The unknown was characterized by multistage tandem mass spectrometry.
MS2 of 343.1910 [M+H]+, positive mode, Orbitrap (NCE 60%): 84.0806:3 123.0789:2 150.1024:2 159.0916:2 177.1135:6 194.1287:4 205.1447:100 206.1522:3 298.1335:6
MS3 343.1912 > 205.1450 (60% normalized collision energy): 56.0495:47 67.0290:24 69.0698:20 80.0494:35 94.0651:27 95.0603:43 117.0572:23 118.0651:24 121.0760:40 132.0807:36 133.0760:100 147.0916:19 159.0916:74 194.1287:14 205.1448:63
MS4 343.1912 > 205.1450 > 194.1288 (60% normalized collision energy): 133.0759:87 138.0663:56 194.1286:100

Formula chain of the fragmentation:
C14H27N6O2S+ -(C3H10N2O2S)-> C11H17N4+
Question: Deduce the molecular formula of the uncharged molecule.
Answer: C14H26N6O2S
Question: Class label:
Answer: Amines
Question: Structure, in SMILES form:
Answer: Cc1cc(N2CCCCC2)nc(NCCNS(=O)(=O)N(C)C)n1
